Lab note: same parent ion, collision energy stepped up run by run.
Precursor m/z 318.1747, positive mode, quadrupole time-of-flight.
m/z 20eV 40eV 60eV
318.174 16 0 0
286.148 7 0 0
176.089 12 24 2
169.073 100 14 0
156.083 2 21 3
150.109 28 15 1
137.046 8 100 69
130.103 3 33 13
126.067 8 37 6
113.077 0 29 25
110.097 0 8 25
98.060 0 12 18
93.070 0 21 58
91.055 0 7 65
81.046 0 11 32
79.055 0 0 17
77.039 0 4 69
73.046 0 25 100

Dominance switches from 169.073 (C6H9N4O2+) to 73.046 (C4H6F+) across the collision energy range.
Q: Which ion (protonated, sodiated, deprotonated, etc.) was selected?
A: [M+H]+
Q: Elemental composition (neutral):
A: C13H21F2N5O2
Q: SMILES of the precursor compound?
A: COCc1nnc(CNC(=O)N2CC(C)C(F)(F)C(C)C2)[nH]1
